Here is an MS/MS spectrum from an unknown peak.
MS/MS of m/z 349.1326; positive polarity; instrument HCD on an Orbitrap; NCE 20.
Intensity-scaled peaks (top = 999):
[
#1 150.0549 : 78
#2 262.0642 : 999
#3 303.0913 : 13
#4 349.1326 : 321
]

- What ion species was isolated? [M+H]+
- Which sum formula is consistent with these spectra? C16H20N4O3S
- Structure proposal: O1CCN(Cc2csc(NC(=O)c3oc(C4CC4)nc3C)n2)CC1
